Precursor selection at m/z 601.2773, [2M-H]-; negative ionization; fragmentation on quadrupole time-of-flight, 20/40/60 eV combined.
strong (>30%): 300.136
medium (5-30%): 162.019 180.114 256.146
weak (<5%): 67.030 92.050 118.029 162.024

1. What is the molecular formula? C16H19N3O3
2. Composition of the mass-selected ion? C32H37N6O6-
3. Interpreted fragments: 300.136 C16H18N3O3-; 256.146 C15H18N3O-; 180.114 C9H14N3O-; 162.019 C8H4NO3-; 118.029 C7H4NO-
4. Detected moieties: carboxylic acid, amide, benzene ring, pyrazole
5. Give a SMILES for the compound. c1ccc(NC(=O)c2ccnn2C(CC)CC)cc1C(=O)O
